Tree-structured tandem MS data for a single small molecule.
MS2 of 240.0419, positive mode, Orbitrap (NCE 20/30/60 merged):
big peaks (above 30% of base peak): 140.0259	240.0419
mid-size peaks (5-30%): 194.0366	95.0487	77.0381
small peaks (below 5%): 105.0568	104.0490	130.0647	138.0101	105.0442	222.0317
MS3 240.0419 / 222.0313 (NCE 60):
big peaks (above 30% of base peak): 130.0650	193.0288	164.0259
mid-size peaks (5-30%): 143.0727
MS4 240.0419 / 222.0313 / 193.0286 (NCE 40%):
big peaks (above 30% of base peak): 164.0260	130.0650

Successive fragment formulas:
C11H11ClNO3+, minus H2O gives C11H9ClNO2+, minus CHO gives C10H8ClNO+
1. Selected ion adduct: [M+H]+
2. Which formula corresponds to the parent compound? C11H10ClNO3
3. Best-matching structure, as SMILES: O=C(O)C1CC(=O)N(c2ccccc2Cl)C1
